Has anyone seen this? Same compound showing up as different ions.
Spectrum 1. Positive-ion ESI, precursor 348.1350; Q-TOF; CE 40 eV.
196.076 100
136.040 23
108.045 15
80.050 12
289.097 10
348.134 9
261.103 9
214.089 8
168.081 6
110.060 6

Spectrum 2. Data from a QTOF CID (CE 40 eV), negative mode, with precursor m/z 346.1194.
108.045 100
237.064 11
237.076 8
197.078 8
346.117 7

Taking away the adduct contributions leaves 347.1277 from 348.1350 as [M+H]+, 347.1267 from 346.1194 as [M-H]-.
Formula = C20H17N3O3
Fragments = from the [M+H]+ precursor, 289.097 C18H13N2O2+; 196.076 C13H10NO+; 136.040 C7H6NO2+; 108.045 C6H6NO+; 80.050 C5H6N+
Smiles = Cn1ccc(C(=O)Nc2cccc(-c3ccc4c(c3)CCO4)n2)cc1=O
